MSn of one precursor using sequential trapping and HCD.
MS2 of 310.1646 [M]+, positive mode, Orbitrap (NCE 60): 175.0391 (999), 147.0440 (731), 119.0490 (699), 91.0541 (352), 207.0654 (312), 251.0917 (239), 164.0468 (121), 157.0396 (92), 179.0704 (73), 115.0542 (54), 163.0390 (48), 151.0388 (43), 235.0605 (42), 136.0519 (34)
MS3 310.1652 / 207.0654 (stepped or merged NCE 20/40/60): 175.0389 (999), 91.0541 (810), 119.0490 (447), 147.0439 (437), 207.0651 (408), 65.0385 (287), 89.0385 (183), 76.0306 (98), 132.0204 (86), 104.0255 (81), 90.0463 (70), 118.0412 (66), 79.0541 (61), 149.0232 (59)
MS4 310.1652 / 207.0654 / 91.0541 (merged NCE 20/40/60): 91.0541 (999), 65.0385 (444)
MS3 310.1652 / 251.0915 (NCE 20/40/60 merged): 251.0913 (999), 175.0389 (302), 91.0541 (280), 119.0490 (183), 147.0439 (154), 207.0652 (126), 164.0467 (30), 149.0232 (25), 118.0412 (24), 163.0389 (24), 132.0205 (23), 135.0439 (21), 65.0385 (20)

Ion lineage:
C16H24NO5+, minus C5H13NO gives C11H11O4+, minus C4H4O4 gives C7H7+
C16H24NO5+, minus C3H9N gives C13H15O5+
FORMULA	C16H24NO5+
SMILES	COc1cc(C=CC(=O)OCC[N+](C)(C)C)cc(OC)c1O
NAME	sinapine iodide
